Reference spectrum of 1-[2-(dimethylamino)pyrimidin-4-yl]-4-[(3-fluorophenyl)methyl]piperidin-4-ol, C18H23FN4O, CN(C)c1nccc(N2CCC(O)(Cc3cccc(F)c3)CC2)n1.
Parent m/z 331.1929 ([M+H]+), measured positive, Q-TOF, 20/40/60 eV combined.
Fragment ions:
331.1937=100 "C18H24FN4O+"
151.0986=55
122.0719=22
205.1454=12
313.1830=10 "C18H22FN4+"
109.0453=7 "C7H6F+"
203.1298=3
95.0608=3
204.1374=3
108.0562=3 "C5H6N3+"
189.1142=2
165.1140=2
